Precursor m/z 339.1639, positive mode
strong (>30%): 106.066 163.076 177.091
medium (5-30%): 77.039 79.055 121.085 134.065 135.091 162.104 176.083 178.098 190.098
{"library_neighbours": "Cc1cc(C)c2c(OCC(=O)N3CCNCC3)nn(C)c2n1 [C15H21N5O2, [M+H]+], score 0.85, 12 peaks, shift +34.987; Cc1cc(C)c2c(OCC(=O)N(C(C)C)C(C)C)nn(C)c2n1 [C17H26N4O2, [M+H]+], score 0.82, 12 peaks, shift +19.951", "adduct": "[M+H]+", "neutral_mass": "338.1554", "formula": "C16H20F2N4O2", "smiles": "Cc1cc(C)c2c(OCC(=O)N(CC(F)F)C3CC3)nn(C)c2n1", "name": "N-cyclopropyl-N-(2,2-difluoroethyl)-2-({1,4,6-trimethyl-1H-pyrazolo[3,4-b]pyridin-3-yl}oxy)acetamide", "instrument": "Bruker timsTOF Pro 2", "collision_energy": "60 eV", "ccs": "178.9"}
